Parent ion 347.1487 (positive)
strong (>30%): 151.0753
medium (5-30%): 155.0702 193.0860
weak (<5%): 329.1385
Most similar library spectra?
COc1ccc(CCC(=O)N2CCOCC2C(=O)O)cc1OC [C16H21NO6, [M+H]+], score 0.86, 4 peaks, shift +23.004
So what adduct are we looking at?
[M+H]+
Which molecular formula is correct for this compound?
C19H22O6
Determine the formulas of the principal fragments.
193.0860 C11H13O3+; 155.0702 C8H11O3+; 151.0753 C9H11O2+
What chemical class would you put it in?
Phenylpropanoids and polyketides > Linear 1,3-diarylpropanoids > Chalcones and dihydrochalcones
Natural-product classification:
Shikimates and Phenylpropanoids > Flavonoids > Chalcones
Output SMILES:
COc1cc(O)c(C(=O)CCc2ccc(OC)c(OC)c2)c(OC)c1
Known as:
3-(3,4-dimethoxyphenyl)-1-(2-hydroxy-4,6-dimethoxyphenyl)propan-1-one
MS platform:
Orbitrap ID-X
Energy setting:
20% (normalized)
